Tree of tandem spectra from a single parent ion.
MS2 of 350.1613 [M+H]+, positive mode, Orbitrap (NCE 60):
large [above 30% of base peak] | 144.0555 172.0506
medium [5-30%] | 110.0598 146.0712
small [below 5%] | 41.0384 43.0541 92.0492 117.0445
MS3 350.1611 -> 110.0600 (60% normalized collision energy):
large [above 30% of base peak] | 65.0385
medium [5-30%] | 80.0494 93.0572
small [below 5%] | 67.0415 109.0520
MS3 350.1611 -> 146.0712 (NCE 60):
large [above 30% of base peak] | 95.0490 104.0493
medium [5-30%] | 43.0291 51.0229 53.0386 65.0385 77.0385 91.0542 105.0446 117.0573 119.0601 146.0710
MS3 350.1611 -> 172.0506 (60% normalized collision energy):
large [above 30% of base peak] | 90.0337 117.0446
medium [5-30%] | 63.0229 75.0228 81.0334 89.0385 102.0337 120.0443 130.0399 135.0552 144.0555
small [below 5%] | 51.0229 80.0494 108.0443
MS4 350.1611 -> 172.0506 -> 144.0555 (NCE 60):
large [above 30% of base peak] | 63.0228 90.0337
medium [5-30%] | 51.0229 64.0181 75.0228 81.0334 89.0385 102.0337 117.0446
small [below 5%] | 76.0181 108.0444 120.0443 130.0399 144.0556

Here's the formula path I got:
C19H20N5O2+ -(C11H12N2O2)-> C8H8N3+
C19H20N5O2+ -(C10H14N2O)-> C9H6N3O+ -(CO)-> C8H6N3+
Formula	C19H19N5O2
Smiles	CC(C)C(=O)Nc1cccc(NC(=O)c2cccc(-c3ncn[nH]3)c2)c1
